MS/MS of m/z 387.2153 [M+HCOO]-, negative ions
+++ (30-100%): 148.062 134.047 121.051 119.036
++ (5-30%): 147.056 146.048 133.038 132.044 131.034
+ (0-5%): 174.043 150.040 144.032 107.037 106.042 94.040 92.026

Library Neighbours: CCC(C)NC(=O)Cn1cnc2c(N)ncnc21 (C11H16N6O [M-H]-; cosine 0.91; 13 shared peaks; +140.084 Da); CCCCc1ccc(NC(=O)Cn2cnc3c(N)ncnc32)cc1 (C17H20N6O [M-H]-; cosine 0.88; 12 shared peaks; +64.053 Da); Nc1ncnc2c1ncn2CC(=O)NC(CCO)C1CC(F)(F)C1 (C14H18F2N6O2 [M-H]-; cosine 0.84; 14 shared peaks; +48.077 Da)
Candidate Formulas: C20H29F3O (+0.1 ppm), C18H26N6O (+0.8 ppm), C23H28F2 (+3.5 ppm), C17H31ClN4O (-4.5 ppm), C13H32FN4O3P (-7.3 ppm); 27 CHNOPSFCl formulas within 10 ppm
Formula: C18H26N6O
Rdbe: 9
Smiles: CC1(C)C2CCC(CCNC(=O)Cn3cnc4c(N)ncnc43)C1C2
Instrument: Bruker timsTOF Pro 2
Collision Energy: 60 eV
Ccs: 199.1
